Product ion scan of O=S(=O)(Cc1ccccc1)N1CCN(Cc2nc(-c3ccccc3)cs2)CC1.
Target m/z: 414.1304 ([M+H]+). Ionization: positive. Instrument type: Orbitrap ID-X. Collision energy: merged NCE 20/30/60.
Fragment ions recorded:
above 30% of base peak: 91.054 [C7H7+], 414.131 [C21H24N3O2S2+]. 5-30%: 99.092 [C5H11N2+], 134.018, 174.037 [C10H8NS+], 189.139, 253.101, 350.169.
